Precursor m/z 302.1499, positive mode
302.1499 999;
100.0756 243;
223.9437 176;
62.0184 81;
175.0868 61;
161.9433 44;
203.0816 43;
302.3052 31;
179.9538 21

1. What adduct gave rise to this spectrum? [M+H]+
2. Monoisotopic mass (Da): 301.1426
3. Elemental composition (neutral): C16H19N3O3
4. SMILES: COc1ccc(NC(=O)C2CN(C)CCO2)c2cccnc12
5. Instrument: Orbitrap ID-X
6. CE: 20% (normalized)
